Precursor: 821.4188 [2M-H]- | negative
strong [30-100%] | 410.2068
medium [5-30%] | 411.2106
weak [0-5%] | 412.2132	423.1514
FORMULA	C21H28F3N3O2
INSTRUMENT	Bruker timsTOF Pro 2
COLLISION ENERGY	40 eV
CCS	284.6
